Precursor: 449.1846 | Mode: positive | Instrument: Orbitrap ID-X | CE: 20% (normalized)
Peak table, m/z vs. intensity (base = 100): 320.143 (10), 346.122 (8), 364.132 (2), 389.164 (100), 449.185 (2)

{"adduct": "[M+H]+", "neutral_mass": "448.1780", "formula": "C21H28N4O5S", "fragments": "389.164 C19H25N4O3S+, 346.122 C17H20N3O3S+, 320.143 C16H22N3O2S+", "smiles": "Cc1ccc(C2=C(C)C(N3CCCN(C(=O)NC(C)C(=O)OC)CC3)=NS2(=O)=O)cc1", "name": "METHYL N-({4-[4-METHYL-5-(4-METHYLPHENYL)-1,1-DIOXIDO-3-ISOTHIAZOLYL]-1,4-DIAZEPAN-1-YL}CARBONYL)ALANINATE"}
